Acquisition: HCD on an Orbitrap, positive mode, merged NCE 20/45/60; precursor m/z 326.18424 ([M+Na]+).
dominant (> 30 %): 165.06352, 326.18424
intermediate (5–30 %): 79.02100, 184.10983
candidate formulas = C17H25N3O2 (+1.1 ppm), C15H30NO3P (-4.3 ppm), C16H30ClNO2 (-4.9 ppm); 6 CHNOPSFCl formulas within 5 ppm
formula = C17H25N3O2
fragments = 184.10983 C11H15NNa+, 165.06352 C6H10N2NaO2+
smiles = CC(NC(=O)N1CCCC1Cc1ccccc1)C(=O)N(C)C
